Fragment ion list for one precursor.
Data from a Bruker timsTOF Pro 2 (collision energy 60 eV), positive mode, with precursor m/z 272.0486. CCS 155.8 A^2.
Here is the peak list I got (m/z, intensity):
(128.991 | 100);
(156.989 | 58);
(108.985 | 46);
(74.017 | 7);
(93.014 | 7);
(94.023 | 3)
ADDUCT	[M+H]+
FORMULA	C12H11ClFNO3
GROUPS	carboxylic acid; amide; benzene ring; pyrrolidine; aryl fluoride; aryl chloride
SMILES	O=C(O)C1CCN(C(=O)c2ccc(Cl)cc2F)C1
